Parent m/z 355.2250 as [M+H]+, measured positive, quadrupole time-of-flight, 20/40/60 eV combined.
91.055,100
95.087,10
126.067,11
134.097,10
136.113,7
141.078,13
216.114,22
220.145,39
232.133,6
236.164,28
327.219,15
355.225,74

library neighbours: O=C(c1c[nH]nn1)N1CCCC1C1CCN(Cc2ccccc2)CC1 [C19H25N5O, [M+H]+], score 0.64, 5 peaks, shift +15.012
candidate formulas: C19H26N6O (+2.6 ppm), C18H30N2O5 (+6.4 ppm), C16H30N6OS (-6.9 ppm); 33 CHNOPSFCl formulas within 10 ppm
formula: C19H26N6O
fragments: 232.133 C12H16N4O+, 136.113 C9H14N+, 134.097 C9H12N+, 95.087 C7H11+, 91.055 C7H7+
rdbe: 10
smiles: O=C(Cn1cnnn1)N1CCN(Cc2ccccc2)C2(CCCCC2)C1
